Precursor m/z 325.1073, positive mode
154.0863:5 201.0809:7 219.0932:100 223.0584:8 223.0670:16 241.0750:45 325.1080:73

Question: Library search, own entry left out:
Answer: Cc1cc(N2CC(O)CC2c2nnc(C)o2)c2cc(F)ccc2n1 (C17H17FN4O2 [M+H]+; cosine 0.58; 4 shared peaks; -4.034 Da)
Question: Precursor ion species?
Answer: [M+Na]+
Question: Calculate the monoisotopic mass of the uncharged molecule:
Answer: 302.1179
Question: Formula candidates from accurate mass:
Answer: C15H15FN4O2 (+0.6 ppm), C11H20F2O7 (+1.2 ppm), C13H20FN2O3P (-4.9 ppm), C14H20ClFN2O2 (-5.5 ppm); 42 CHNOPSFCl formulas within 10 ppm
Question: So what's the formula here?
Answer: C15H15FN4O2
Question: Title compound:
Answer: 5-fluoro-2-{[(2R,4R)-4-hydroxy-2-(3-methyl-1,2,4-oxadiazol-5-yl)pyrrolidin-1-yl]methyl}benzonitrile
Question: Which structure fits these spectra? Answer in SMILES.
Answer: Cc1noc(C2CC(O)CN2Cc2ccc(F)cc2C#N)n1
Question: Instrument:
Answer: Bruker timsTOF Pro 2
Question: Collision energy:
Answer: 20 eV
Question: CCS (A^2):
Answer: 175.1
